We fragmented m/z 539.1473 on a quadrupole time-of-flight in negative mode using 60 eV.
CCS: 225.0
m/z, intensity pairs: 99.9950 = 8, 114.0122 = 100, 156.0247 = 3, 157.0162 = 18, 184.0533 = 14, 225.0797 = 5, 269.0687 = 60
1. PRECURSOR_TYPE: [2M-H]-
2. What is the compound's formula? C12H15ClN2O3
3. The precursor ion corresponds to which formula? C24H29Cl2N4O6-
4. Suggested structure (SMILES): O=C(O)C(C)(NC(=O)c1cc(Cl)cn1C)C1CC1
